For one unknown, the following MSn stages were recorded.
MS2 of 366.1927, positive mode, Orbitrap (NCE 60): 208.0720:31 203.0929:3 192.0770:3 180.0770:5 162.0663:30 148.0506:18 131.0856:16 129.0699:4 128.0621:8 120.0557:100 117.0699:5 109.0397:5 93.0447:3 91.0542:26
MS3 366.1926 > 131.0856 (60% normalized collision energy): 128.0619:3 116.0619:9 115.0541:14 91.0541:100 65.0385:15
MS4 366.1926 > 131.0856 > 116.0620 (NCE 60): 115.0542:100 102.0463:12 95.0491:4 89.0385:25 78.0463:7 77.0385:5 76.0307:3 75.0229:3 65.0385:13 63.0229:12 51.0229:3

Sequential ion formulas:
C20H24N5O2+ -(C10H13N5O2)-> C10H11+ -(CH3)-> C9H8+
- What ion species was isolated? [M+H]+
- Composition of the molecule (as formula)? C20H23N5O2
- Putative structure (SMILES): c1cccc(C2CN(C(=O)c3nc(-c4cnn(C)c4)oc3C)CC2CN)c1
